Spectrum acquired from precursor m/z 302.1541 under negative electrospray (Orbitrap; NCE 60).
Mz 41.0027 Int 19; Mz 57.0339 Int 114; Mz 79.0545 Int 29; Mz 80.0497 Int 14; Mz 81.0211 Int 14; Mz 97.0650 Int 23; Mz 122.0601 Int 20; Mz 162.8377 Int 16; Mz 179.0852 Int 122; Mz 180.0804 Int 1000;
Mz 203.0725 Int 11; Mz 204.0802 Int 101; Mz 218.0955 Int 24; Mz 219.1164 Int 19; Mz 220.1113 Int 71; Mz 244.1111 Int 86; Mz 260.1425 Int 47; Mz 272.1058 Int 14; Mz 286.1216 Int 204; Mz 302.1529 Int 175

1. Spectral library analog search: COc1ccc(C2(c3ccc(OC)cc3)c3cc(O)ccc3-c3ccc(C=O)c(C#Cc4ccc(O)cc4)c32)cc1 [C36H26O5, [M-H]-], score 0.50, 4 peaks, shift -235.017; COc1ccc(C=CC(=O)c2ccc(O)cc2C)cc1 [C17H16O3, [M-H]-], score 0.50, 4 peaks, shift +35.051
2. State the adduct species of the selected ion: [M-H]-
3. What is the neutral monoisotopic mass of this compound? 303.1623
4. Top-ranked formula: C21H21NO
5. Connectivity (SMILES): CC1(C)CC(=O)C=C(Nc2ccc3c(c2)Cc2ccccc2-3)C1
